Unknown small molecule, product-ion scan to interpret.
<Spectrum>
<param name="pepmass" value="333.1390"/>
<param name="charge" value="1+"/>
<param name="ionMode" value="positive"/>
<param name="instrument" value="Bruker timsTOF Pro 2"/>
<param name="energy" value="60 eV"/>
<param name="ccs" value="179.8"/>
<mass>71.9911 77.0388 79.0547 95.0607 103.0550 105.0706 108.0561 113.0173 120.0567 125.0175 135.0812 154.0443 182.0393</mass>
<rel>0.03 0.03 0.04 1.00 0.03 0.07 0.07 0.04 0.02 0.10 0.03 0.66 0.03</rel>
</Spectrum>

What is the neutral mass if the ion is [M+H]+? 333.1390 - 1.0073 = 332.1317 Da.
Considering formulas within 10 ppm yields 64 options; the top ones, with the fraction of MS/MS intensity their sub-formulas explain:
C13H21FN4O3S -0.3 ppm, 100%
C9H20N10S2 +1.0 ppm, 100%
C16H20N4O2S +3.1 ppm, 100%
C11H21ClN8S +5.7 ppm, 100%
The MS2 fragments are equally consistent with C16H20N4O2S and with C9H20N10S2; C16H20N4O2S is the formula (+3.1 ppm, RDBE 9).
The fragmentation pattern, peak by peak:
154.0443 C6H8N3S+, loss of C10H13NO2
125.0175 C5H5N2S+, loss of C11H16N2O2
108.0561 C5H6N3+, loss of C11H15NO2S
105.0706 C8H9+, loss of C8H12N4O2S
95.0607 C5H7N2+, loss of C11H14N2O2S
79.0547 C6H7+, loss of C10H14N4O2S
77.0388 C6H5+, loss of C10H16N4O2S; phenyl
Rough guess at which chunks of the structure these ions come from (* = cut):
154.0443 *CSc1nc(C)cc(N)n1
125.0175 *Sc1nc(*)cc(C)n1
108.0561 *c1nc(C)cc(N)n1
105.0706 *CCc1ccccc1*
Result: 2-[(4-amino-6-methylpyrimidin-2-yl)sulfanyl]-N-[2-(2-methoxyphenyl)ethyl]acetamide | C16H20N4O2S | COc1ccccc1CCNC(=O)CSc1nc(C)cc(N)n1
